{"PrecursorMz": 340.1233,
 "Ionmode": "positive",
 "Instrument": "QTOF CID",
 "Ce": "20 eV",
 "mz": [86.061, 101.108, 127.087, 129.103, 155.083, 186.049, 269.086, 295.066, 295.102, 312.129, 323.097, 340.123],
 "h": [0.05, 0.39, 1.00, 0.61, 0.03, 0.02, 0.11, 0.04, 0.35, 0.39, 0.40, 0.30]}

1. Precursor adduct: [M+H]+
2. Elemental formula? C16H19ClFN3O2
3. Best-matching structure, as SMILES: CC1C(=O)NCCCN1C(=O)NC1CC1c1c(F)cccc1Cl
